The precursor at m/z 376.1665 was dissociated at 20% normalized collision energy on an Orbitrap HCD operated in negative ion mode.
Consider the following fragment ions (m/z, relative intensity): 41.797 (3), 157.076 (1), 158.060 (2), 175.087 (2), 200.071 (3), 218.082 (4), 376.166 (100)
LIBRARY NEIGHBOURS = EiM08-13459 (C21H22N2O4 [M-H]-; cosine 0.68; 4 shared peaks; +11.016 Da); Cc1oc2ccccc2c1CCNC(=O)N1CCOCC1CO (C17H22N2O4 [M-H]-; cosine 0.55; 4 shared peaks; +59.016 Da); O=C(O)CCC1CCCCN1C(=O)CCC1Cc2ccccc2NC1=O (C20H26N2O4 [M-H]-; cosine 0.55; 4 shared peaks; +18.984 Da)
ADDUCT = [M-H]-
FORMULA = C22H23N3O3
FRAGMENTS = 200.071 C12H10NO2-
RDBE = 13
SMILES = O=C1Cc2cc(CCCC(=O)Nc3ccccc3N3CCCC3=O)ccc2N1
